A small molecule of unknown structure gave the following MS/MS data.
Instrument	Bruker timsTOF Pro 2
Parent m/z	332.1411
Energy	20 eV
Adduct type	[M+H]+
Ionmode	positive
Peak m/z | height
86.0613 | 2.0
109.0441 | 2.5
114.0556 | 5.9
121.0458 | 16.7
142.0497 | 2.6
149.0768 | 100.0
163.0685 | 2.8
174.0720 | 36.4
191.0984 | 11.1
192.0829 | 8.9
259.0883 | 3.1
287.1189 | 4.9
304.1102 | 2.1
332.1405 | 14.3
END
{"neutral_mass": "331.1332", "precursor_ion": "C17H19FN3O3+", "fragments": "191.0984 C11H12FN2+, 149.0768 C10H10F+, 121.0458 C8H6F+", "formula": "C17H18FN3O3", "rdbe": "10", "groups": "amide; benzene ring; aryl fluoride", "smiles": "n1c(C2(c3ccc(F)cc3)CCC2)noc1C1CCC(C(N)=O)O1", "name": "rac-(2R,5S)-5-{3-[1-(4-fluorophenyl)cyclobutyl]-1,2,4-oxadiazol-5-yl}oxolane-2-carboxamide"}
